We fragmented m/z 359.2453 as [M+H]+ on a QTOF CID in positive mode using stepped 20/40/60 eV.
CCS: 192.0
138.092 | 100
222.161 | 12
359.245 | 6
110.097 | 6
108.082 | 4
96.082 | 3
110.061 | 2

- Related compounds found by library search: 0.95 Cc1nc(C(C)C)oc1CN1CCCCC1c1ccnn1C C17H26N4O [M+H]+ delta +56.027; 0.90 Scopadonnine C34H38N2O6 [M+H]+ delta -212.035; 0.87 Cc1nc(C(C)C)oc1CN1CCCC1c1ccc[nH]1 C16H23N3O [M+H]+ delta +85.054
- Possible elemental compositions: C20H30N4O2 (+3.2 ppm), C15H30F4N4O (+6.8 ppm), C25H30N2 (-8.0 ppm); 21 CHNOPSFCl formulas within 10 ppm
- Formula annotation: C20H30N4O2
- Which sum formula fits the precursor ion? C20H31N4O2+
- Top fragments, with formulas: 222.161 C12H20N3O+, 138.092 C8H12NO+, 110.097 C7H12N+, 108.082 C7H10N+
- Which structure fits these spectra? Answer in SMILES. C(c1oc(C(C)C)nc1C)N1CC2CCCC2(c2nc(C(C)C)no2)C1
